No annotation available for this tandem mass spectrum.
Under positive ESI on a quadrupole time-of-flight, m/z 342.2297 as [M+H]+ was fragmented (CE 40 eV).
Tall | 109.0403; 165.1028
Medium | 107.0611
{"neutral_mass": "341.2216", "precursor_ion": "C19H28N5O+", "fragments": "165.1028 C9H13N2O+; 109.0403 C5H5N2O+; 107.0611 C6H7N2+", "formula": "C19H27N5O", "rdbe": "9", "groups": "amide, aniline nitrogen, pyridine, piperidine, pyrazole", "smiles": "CCCCn1cc(C(=O)NC2CCN(c3ccccn3)CC2)c(C)n1", "name": "1-butyl-3-methyl-N-[1-(pyridin-2-yl)piperidin-4-yl]-1H-pyrazole-4-carboxamide"}
